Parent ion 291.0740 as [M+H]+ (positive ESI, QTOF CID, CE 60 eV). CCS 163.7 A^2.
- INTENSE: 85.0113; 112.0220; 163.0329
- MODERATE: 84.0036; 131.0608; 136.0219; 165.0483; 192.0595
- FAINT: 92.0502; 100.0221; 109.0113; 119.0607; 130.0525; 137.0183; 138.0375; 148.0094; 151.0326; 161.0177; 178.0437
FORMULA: C13H14N4S2
PRECURSOR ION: C13H15N4S2+
FRAGMENTS: 192.0595 C9H10N3S+, 165.0483 C8H9N2S+, 163.0329 C8H7N2S+, 148.0094 C7H4N2S+, 112.0220 C5H6NS+
GROUPS: thiophene; thiazole; pyrimidine
SMILES: Cc1sc2ncnc(NCCc3cscn3)c2c1C
